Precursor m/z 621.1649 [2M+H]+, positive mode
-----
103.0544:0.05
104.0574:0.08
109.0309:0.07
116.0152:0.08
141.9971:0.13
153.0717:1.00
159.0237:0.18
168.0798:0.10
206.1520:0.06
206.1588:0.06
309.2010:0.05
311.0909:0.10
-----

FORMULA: C14H15FN2O3S
FRAGMENTS: 103.0544 C8H7+
SMILES: COc1cc(C(=O)NC(C)c2c(F)cccc2OC)sn1
NAME: N-[1-(2-fluoro-6-methoxyphenyl)ethyl]-3-methoxy-1,2-thiazole-5-carboxamide
INSTRUMENT: Bruker timsTOF Pro 2
COLLISION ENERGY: 60 eV
CCS: 235.6
